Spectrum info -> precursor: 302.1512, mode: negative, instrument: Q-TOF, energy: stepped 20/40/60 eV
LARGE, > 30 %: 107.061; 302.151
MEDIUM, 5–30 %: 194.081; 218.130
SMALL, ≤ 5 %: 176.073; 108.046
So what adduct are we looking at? [M-H]-
What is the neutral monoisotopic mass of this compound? 303.1583
What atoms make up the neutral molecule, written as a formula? C16H21N3O3
Main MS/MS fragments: 218.130 C12H16N3O-, 194.081 C10H12NO3-, 107.061 C6H7N2-
Write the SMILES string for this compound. Cc1ccnc(NC(=O)C2CCN(C(=O)C3(O)CC3)CC2)c1
